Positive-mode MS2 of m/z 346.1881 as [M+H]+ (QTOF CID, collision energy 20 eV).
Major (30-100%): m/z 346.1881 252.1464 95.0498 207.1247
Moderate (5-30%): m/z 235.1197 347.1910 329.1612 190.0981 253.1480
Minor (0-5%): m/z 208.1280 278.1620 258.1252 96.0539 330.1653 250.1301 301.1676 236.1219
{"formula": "C17H23N5O3", "groups": "amide, tertiary amine, piperidine, furan, pyrazole", "smiles": "CC(NC(=O)CN1CCCC(c2cc(C(N)=O)[nH]n2)C1)c1ccco1"}
